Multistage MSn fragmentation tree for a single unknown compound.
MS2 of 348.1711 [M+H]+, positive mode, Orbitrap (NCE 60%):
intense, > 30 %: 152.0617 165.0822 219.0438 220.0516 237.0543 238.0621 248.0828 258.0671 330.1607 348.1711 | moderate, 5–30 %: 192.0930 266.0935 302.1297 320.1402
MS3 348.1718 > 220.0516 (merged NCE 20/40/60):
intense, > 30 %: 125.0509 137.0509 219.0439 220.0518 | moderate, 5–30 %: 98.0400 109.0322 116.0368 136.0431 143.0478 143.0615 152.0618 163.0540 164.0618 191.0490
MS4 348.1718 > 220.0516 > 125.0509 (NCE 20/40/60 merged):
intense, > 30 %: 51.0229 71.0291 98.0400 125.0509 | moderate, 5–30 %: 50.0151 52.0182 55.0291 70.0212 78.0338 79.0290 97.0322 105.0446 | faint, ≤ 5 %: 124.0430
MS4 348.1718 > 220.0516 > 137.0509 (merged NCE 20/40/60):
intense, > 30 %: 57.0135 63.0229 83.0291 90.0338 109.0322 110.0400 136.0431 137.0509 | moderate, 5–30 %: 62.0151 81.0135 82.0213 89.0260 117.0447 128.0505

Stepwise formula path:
C18H23FN3O3+ -(C8H16O)-> C10H7FN3O2+
1. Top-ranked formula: C18H22FN3O3
2. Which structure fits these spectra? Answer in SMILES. CCn1cc(C(=O)O)c(=O)c2c(N)c(F)c(NC3CCCCC3)cc21
